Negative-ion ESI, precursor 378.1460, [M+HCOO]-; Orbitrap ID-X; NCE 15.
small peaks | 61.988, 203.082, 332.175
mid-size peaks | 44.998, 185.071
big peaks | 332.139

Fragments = 332.139 C20H18N3O2-
Neutral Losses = CH2O2 (formic acid from the adduct) to 332.139
Formula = C20H19N3O2
Rdbe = 13
Smiles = c1c(-c2ccccc2)ncn(CC(=O)NC(C)c2ccccc2)c1=O
